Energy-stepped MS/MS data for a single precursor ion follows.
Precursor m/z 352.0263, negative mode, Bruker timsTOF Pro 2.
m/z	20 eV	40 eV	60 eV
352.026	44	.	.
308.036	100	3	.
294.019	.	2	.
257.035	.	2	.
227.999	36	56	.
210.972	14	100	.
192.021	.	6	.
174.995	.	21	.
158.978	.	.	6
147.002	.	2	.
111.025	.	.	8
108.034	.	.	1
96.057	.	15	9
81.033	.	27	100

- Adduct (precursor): [M-H]-
- For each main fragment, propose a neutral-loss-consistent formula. 308.036 C14H12Cl2N3O-; 227.999 C10H8Cl2NO-; 210.972 C10H5Cl2O-; 174.995 C10H4ClO-; 96.057 C4H6N3-
- Give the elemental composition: C15H13Cl2N3O3
- Which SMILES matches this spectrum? c1(NC(=O)C2CC2c2ccc(Cl)cc2Cl)ccn(CC(=O)O)n1
- What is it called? 2-{3-[2-(2,4-dichlorophenyl)cyclopropaneamido]-1H-pyrazol-1-yl}acetic acid
